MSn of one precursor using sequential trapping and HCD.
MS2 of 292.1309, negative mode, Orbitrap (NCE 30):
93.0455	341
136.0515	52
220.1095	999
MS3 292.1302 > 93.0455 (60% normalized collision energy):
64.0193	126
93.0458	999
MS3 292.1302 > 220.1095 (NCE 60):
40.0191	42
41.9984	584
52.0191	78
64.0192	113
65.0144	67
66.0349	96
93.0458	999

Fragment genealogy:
C14H18N3O4- -(C9H13NO4)-> C5H5N2-
C14H18N3O4- -(C3H4O2)-> C11H14N3O2-
ADDUCT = [M-H]-
FORMULA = C14H19N3O4
SMILES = Cc1cc(C(=O)N(CCC(=O)O)CC2CCCO2)ncn1
